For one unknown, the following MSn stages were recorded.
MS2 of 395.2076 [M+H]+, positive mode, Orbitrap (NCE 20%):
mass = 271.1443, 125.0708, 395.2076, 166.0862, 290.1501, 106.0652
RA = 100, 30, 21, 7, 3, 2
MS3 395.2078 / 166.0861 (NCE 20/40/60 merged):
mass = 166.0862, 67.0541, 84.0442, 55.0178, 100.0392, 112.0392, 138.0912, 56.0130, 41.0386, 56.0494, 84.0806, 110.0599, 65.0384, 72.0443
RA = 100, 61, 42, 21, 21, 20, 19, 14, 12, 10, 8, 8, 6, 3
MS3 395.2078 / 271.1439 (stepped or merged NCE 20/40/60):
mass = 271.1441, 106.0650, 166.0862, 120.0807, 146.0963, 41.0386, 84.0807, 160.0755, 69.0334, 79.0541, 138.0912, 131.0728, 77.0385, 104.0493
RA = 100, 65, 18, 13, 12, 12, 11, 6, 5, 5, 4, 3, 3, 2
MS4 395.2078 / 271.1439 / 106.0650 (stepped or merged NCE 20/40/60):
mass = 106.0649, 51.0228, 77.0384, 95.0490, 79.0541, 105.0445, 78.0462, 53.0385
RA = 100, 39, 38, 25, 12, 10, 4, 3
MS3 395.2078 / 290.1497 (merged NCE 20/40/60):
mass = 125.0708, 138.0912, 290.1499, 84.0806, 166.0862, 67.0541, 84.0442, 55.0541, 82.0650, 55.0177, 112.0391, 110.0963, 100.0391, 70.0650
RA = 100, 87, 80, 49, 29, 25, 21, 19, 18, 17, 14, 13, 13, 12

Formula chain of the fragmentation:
C22H27N4O3+, minus C13H15N3O gives C9H12NO2+
C22H27N4O3+, minus C6H8N2O gives C16H19N2O2+, minus C9H11NO2 gives C7H8N+
C22H27N4O3+, minus C7H7N gives C15H20N3O3+
formula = C22H26N4O3
smiles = CCc1cnc(OC2CCN(C(=O)C3CC(=O)N(c4ccccc4)C3)CC2)nc1
